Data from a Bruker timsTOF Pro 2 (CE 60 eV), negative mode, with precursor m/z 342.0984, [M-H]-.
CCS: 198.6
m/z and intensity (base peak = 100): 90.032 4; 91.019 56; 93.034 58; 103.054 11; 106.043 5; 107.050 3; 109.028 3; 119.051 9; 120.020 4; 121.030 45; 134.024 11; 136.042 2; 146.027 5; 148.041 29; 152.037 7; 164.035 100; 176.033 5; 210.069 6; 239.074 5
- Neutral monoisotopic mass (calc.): 343.1056
- Precursor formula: C18H16NO6-
- Base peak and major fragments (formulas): 164.035 C8H6NO3-, 148.041 C8H6NO2-, 121.030 C7H5O2-, 93.034 C6H5O-, 91.019 C6H3O-
- Peak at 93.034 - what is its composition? C6H5O-
- Fragment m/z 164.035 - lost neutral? C10H10O3
- Best-fit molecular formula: C18H17NO6
- Compute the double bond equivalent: 11
- Moieties: carboxylic acid, amide, benzene ring
- Suggested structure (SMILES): O=C(O)COc1ccc(CCNC(=O)c2ccc3c(c2)OCO3)cc1
